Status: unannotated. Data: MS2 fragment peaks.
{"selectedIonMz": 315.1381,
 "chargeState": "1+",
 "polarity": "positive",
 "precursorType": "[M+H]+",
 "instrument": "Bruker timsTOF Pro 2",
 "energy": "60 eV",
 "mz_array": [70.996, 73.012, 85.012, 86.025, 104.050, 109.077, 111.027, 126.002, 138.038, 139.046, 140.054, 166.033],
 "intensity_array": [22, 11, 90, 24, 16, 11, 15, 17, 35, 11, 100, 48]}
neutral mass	314.1300
precursor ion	C14H23N2O4S+
formula	C14H22N2O4S
smiles	COC(C)(C)c1nc(C)c(C(=O)N2CCC(O)(CO)C2)s1
